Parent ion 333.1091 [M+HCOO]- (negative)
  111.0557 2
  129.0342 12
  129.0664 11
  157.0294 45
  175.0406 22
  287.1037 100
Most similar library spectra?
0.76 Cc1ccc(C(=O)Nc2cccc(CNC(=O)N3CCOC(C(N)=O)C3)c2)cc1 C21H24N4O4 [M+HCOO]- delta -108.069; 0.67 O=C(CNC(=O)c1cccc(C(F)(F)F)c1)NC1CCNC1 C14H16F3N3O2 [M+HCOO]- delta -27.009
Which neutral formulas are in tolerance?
C15H16N2O4 (-0.4 ppm), C16H17FN2S (+4.3 ppm), C8H13FN8O3 (+5.0 ppm), C8H21N2O7P (+7.8 ppm), C15H16F4O (-9.8 ppm); 37 CHNOPSFCl formulas within 10 ppm
Give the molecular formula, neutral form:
C15H16N2O4
SMILES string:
NC(=O)C1COCCN1C(=O)Cc1coc2ccccc12
Structure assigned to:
4-[2-(1-benzofuran-3-yl)acetyl]morpholine-3-carboxamide
Instrument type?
Bruker timsTOF Pro 2
Collision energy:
stepped 20/40/60 eV
CCS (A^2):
172.9
